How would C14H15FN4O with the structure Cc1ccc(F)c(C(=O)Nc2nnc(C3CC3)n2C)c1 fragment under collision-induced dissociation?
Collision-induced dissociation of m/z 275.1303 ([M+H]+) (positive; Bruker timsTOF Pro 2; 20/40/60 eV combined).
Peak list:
275.132 100 C14H16FN4O+
137.041 83 C8H6FO+
109.046 38 C7H6F+
83.030 13
257.120 4 C14H14FN4+
140.083 3
CCS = 161.6
